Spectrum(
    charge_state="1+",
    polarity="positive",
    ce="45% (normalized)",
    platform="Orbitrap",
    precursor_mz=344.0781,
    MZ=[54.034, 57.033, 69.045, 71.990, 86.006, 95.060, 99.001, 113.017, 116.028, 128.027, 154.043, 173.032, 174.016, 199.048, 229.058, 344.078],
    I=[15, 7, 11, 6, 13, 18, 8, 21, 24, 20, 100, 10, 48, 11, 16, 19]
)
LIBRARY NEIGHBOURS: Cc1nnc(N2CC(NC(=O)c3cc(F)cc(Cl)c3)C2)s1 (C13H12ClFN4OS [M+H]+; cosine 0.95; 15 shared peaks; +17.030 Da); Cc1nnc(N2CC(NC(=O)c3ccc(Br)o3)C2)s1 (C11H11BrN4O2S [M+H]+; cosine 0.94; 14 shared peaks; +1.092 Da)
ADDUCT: [M+H]+
CANDIDATE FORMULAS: C13H12F3N5OS (-1.9 ppm), C12H16F3NO5S (+2.0 ppm), C16H14N3O4P (-4.0 ppm); 44 CHNOPSFCl formulas within 5 ppm
FORMULA: C13H12F3N5OS
FRAGMENTS: 174.016 C7H3F3NO+; 154.043 C6H8N3S+; 116.028 C3H6N3S+
GROUPS: amide, pyridine, trifluoromethyl
SMILES: Cc1nnc(N2CC(NC(=O)c3ccc(C(F)(F)F)nc3)C2)s1
NAME: N-[1-(5-Methyl-1,3,4-thiadiazol-2-yl)azetidin-3-yl]-6-(trifluoromethyl)pyridine-3-carboxamide
